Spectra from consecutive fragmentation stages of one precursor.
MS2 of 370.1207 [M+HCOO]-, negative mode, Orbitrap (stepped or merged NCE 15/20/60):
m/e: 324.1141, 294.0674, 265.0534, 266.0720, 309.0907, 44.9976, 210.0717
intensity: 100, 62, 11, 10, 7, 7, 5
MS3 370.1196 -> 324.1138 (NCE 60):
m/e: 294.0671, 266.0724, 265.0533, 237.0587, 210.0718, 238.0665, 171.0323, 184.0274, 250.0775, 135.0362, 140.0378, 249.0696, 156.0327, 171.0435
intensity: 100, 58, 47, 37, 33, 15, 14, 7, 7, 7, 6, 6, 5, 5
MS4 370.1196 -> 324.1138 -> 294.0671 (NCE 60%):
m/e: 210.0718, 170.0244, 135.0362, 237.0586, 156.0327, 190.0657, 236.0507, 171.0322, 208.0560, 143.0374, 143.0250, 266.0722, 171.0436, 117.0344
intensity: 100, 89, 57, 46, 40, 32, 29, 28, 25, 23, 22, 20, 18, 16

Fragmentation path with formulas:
C19H17FN3O4- -(CH2O2)-> C18H15FN3O2- -(C2H6)-> C16H9FN3O2-
Formula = C18H16FN3O2
Class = Anisoles
Smiles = COc1cc2c(cc1OC)-c1[nH]nc(Nc3cccc(F)c3)c1C2
